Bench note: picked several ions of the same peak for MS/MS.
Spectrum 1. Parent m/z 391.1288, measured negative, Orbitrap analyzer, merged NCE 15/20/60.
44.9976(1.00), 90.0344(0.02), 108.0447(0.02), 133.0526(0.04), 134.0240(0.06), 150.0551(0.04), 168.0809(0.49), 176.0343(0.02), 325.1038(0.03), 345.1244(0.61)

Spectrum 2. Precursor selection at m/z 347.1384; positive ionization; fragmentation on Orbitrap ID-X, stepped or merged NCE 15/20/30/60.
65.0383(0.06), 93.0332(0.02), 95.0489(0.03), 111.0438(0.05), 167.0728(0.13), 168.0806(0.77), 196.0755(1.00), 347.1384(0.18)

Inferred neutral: 346.1306 from 391.1288 as [M+HCOO]-; 346.1311 from 347.1384 as [M+H]+
{"formula": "C21H18N2O3", "fragments": "from the [M+H]+ precursor, 196.0755 C13H10NO+, 168.0806 C12H10N+, 167.0728 C12H9N+, 65.0383 C5H5+", "smiles": "CC(=O)Nc1cccc(OC(=O)N(c2ccccc2)c2ccccc2)c1"}
